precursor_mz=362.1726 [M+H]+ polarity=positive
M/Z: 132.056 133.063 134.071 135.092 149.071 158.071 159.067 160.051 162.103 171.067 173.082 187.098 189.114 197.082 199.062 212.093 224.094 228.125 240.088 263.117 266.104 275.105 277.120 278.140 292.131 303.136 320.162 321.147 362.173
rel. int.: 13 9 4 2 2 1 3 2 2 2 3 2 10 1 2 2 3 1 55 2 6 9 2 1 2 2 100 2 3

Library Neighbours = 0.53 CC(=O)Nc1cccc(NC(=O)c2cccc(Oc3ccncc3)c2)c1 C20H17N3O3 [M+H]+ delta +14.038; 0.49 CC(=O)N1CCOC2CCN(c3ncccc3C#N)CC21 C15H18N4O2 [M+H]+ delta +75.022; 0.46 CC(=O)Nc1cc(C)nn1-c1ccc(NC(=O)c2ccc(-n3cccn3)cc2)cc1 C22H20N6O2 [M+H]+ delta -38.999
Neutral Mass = 361.1651
Candidate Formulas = C19H19N7O (+0.6 ppm), C17H29FNO2PS (+3.5 ppm), C18H24ClN5O (-4.5 ppm); 33 CHNOPSFCl formulas within 5 ppm
Formula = C19H19N7O
Precursor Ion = C19H20N7O+
Fragments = 320.162 C17H18N7+; 240.088 C12H10N5O+; 132.056 C7H6N3+
Name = 1-(1H-1,3-BENZODIAZOL-2-YL)-4-(1-ETHYL-1H-PYRAZOL-4-YL)-3-METHYL-1H,4H,5H,6H,7H-PYRAZOLO[3,4-B]PYRIDIN-6-ONE
Smiles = CCn1cc(C2CC(=O)Nc3c2c(C)nn3-c2nc3ccccc3[nH]2)cn1
Instrument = Orbitrap ID-X
Collision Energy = NCE 45%
